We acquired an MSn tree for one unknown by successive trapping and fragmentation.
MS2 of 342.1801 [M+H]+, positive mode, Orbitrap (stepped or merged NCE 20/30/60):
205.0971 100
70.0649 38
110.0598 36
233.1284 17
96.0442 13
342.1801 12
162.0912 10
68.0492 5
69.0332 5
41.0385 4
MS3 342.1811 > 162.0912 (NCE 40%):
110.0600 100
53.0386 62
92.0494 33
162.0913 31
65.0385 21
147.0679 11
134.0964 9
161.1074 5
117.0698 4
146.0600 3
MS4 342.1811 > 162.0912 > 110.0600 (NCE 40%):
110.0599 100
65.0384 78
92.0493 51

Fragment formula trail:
C19H24N3O3+ -(C9H12N2O2)-> C10H12NO+ -(C4H4)-> C6H8NO+
FORMULA	C19H23N3O3
SMILES	CCOc1ccccc1NC(=O)N1CCC(Oc2ccc(C)cn2)C1
